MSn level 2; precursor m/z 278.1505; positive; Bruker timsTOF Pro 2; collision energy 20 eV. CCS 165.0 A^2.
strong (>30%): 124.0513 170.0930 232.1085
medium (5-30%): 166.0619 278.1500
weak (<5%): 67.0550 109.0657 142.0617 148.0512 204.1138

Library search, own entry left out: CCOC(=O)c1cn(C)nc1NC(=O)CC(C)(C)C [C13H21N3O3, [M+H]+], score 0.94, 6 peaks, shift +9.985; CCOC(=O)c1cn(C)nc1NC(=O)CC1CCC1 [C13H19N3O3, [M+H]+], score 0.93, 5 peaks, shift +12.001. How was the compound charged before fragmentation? [M+H]+. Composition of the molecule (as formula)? C14H19N3O3. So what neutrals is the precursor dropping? C2H6O (ethanol) to 232.1085. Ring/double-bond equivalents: 7. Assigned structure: CCOC(=O)c1cn(C)nc1NC(=O)CC1C=CCC1.
